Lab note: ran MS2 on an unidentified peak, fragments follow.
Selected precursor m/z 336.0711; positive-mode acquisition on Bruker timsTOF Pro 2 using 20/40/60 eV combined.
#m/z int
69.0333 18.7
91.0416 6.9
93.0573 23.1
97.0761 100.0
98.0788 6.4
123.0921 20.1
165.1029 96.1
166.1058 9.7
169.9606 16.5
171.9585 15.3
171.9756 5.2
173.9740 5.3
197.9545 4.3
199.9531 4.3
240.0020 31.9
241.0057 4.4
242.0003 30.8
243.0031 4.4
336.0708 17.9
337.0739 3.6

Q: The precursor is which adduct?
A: [M+H]+
Q: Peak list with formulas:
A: 240.0020 C10H11BrNO+, 165.1029 C9H13N2O+, 123.0921 C7H11N2+, 97.0761 C5H9N2+, 93.0573 C6H7N+
Q: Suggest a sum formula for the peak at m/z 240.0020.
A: C10H11BrNO+
Q: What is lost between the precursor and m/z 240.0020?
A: C5H8N2
Q: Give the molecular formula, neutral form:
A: C15H18BrN3O
Q: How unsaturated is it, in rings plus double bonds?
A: 8
Q: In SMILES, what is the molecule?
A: Cc1cc(C)n(C(C)CC(=O)Nc2ccc(Br)cc2)n1
